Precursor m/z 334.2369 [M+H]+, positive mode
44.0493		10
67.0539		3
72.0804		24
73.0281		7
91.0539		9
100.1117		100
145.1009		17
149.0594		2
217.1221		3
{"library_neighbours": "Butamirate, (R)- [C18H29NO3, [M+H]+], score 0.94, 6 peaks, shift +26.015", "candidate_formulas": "C15H32ClN5O (+0.3 ppm), C20H31NO3 (-2.3 ppm), C13H31N7OS (-4.4 ppm); 6 CHNOPSFCl formulas within 5 ppm", "formula": "C20H31NO3", "fragments": "145.1009 C11H13+; 100.1117 C6H14N+; 91.0539 C7H7+; 72.0804 C4H10N+; 44.0493 C2H6N+", "smiles": "CCN(CC)CCOCCOC(=O)C1(c2ccccc2)CCCC1", "name": "carbetapentane", "instrument": "Orbitrap ID-X", "collision_energy": "45% (normalized)"}
